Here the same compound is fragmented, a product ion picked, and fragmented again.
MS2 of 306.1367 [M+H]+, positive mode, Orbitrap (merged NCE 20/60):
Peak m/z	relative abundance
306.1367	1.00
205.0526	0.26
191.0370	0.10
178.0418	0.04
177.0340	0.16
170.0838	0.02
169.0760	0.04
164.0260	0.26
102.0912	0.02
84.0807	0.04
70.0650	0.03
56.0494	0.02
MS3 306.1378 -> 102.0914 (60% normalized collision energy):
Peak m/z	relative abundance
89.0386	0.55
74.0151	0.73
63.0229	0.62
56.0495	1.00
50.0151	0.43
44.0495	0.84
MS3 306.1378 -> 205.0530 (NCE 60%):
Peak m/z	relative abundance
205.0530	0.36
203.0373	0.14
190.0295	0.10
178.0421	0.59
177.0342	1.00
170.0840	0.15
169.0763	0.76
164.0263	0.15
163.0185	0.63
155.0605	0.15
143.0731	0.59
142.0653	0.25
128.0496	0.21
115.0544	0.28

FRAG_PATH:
C16H21ClN3O+ -(C11H9ClN2)-> C5H12NO+
C16H21ClN3O+ -(C5H11NO)-> C11H10ClN2+
{"formula": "C16H20ClN3O", "smiles": "OCCCN1CCN(c2ccnc3cc(Cl)ccc23)CC1"}
